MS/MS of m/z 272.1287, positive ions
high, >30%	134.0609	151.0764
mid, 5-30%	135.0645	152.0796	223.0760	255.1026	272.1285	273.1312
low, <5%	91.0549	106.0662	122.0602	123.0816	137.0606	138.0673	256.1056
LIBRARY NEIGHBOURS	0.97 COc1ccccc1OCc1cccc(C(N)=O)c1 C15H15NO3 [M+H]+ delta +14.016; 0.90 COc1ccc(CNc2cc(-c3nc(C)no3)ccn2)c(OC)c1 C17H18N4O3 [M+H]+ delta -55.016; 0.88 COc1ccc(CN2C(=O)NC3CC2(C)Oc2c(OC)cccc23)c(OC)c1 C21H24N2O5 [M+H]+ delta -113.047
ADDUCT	[M+H]+
CANDIDATE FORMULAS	C10H23Cl2N3O (-1.5 ppm), C16H17NO3 (+2.1 ppm), C8H21N3O5S (+4.5 ppm), C14H14FN5 (-7.0 ppm); 20 CHNOPSFCl formulas within 10 ppm
FORMULA	C16H17NO3
FRAGMENTS	255.1026 C16H15O3+; 223.0760 C15H11O2+; 151.0764 C9H11O2+; 137.0606 C8H9O2+; 134.0609 C8H8NO+
SMILES	COc1cc(C)ccc1OCc1cccc(C(N)=O)c1
INSTRUMENT	Bruker timsTOF Pro 2
COLLISION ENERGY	20 eV
CCS	169.9
